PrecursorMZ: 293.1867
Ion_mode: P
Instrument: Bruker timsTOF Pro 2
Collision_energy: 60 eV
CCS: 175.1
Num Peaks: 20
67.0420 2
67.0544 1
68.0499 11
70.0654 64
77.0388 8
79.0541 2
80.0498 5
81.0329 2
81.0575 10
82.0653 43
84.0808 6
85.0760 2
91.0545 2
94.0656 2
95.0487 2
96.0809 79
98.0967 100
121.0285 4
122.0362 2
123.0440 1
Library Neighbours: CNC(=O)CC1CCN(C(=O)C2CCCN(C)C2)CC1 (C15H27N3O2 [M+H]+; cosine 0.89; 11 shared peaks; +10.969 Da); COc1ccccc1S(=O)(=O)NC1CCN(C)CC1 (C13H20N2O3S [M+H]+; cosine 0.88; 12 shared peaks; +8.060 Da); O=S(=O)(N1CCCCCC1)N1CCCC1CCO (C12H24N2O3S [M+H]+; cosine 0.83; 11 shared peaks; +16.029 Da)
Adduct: [M+H]+
Neutral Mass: 292.1787
Candidate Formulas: C16H24N2O3 (+2.5 ppm), C14H26F2N2S (+3.2 ppm), C14H21FN6 (-6.0 ppm), C10H25N6O2P (+6.0 ppm), C16H24F4 (-6.8 ppm); 14 CHNOPSFCl formulas within 10 ppm
Formula: C16H24N2O3
Precursor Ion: C16H25N2O3+
Diagnostic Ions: 84.0808 = tetrahydropyridinium (piperidine type), 77.0388 = phenyl
Smiles: CCOc1ccccc1OCC(=O)NC1CCCN(C)C1
